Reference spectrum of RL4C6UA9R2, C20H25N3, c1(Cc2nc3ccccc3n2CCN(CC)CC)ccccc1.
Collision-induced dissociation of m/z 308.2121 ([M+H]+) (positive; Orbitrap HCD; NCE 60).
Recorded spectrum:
strong: 72.0804 [C4H10N+], 100.1116 [C6H14N+]
medium: 44.0493 [C2H6N+], 91.0539 [C7H7+]
